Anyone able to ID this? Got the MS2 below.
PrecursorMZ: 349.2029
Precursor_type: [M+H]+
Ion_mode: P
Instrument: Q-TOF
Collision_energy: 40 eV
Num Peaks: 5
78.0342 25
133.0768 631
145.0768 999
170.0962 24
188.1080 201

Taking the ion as [M+H]+, the neutral mass is 349.2029 - 1.0073 = 348.1956 Da.
Formula: C21H24N4O, +1.8 ppm, RDBE 12 (one of 34 candidates at 10 ppm).
Working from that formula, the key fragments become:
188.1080 C12H14NO+, loss of C9H11N3
145.0768 C9H9N2+, loss of C12H16N2O
133.0768 C8H9N2+, loss of C13H16N2O
The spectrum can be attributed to 1-(3-{1-[({2-methylimidazo[1,2-a]pyridin-3-yl}methyl)amino]ethyl}phenyl)pyrrolidin-2-one, C21H24N4O, Cc1nc2ccccn2c1CNC(C)c1cccc(N2CCCC2=O)c1.
